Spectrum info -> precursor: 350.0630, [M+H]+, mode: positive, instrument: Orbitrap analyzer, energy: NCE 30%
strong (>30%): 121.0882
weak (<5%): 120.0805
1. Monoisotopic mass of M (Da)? 349.0555
2. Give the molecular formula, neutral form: C15H15N3O3S2
3. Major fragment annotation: 121.0882 C8H11N+
4. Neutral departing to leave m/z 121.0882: C7H5N2O3S2
5. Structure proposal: c1(-c2nc(C)no2)sccc1S(=O)(=O)N(C)c1cccc(C)c1
